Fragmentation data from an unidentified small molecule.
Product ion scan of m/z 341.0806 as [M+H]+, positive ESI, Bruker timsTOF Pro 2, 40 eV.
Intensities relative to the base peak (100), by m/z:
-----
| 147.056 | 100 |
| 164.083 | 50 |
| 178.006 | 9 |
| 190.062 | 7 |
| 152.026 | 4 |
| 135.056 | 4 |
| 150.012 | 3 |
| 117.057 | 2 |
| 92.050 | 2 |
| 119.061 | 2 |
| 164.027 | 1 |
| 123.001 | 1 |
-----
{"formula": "C17H13ClN4O2", "smiles": "O=C(NCc1ccc2[nH]c(=O)[nH]c2c1)c1cc2ccc(Cl)cc2[nH]1"}
